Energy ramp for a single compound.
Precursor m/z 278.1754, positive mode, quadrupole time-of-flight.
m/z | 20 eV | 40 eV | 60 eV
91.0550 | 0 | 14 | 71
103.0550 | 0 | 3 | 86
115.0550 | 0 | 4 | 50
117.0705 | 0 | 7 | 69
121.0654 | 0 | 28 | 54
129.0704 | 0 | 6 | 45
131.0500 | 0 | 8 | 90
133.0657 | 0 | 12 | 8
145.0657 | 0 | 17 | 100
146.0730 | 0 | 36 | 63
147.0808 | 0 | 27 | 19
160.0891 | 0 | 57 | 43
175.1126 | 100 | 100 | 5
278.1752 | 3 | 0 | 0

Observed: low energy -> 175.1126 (C12H15O+) base peak; high energy -> 145.0657 (C10H9O+) base peak.
1. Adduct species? [M+H]+
2. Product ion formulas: 175.1126 C12H15O+; 160.0891 C11H12O+; 147.0808 C10H11O+; 146.0730 C10H10O+; 145.0657 C10H9O+; 133.0657 C9H9O+; 131.0500 C9H7O+; 129.0704 C10H9+
3. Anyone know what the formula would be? C16H23NO3
4. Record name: 2-ethoxy-N-[(6-methoxy-1,2,3,4-tetrahydronaphthalen-1-yl)methyl]acetamide
5. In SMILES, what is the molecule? c1cc2c(cc1OC)CCCC2CNC(=O)COCC
